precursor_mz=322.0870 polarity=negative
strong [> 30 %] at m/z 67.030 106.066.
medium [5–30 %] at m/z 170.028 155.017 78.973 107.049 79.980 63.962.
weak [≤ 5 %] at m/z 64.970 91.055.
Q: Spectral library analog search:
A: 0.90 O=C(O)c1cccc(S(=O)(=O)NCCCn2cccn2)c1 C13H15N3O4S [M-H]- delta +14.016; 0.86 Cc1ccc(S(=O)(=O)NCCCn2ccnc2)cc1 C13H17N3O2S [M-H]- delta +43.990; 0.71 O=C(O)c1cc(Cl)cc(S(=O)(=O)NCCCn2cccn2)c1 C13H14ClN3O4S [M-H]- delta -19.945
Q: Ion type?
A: [M-H]-
Q: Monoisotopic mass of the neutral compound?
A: 323.0940
Q: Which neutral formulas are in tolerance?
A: C14H17N3O4S (+0.9 ppm), C15H18FN3S2 (+5.1 ppm), C10H17N3O9 (-6.8 ppm); 64 CHNOPSFCl formulas within 10 ppm
Q: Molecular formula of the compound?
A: C14H17N3O4S
Q: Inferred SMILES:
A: Cc1cccc(S(=O)(=O)NCCCn2cccn2)c1C(=O)O
Q: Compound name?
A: 2-methyl-6-{[3-(1H-pyrazol-1-yl)propyl]sulfamoyl}benzoic acid
Q: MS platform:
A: Bruker timsTOF Pro 2
Q: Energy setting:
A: 60 eV
Q: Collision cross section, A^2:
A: 167.3
